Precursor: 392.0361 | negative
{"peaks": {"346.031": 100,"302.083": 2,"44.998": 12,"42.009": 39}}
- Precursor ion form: [M+HCOO]-
- What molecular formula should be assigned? C14H14BrN5O
- Substructures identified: benzene ring, furan, aryl bromide
- SMILES: Cc1cc(-c2ccc(CNc3nnnn3C)o2)ccc1Br
- Which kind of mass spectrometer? Orbitrap ID-X
- Collision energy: 20% (normalized)
